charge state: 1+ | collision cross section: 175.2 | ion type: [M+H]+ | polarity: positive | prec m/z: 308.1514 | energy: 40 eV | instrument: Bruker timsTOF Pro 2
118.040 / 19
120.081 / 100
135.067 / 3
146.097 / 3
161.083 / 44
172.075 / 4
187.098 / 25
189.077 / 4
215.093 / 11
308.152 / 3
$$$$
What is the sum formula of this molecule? C17H17N5O
Canonical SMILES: CC1CC(Nc2ncnc3[nH]ccc23)C(=O)N1c1ccccc1
